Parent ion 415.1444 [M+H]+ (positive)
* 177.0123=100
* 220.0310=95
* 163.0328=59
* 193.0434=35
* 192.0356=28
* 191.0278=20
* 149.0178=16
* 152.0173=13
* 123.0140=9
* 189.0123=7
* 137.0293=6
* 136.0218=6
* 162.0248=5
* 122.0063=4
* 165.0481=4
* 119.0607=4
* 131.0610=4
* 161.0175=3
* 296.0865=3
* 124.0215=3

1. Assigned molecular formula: C20H22N4O4S
2. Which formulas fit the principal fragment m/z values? 193.0434 C9H9N2OS+, 192.0356 C9H8N2OS+, 191.0278 C9H7N2OS+, 177.0123 C8H5N2OS+, 163.0328 C8H7N2S+
3. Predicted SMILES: c1ccc(C(NC(=O)c2sc3nc(COC)nc(OC)c3c2C)C(=O)NC)cc1
4. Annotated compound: (2R)-2-{[4-methoxy-2-(methoxymethyl)-5-methylthieno[2,3-d]pyrimidin-6-yl]formamido}-N-methyl-2-phenylacetamide
5. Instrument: Bruker timsTOF Pro 2
6. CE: 60 eV
7. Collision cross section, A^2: 204.4
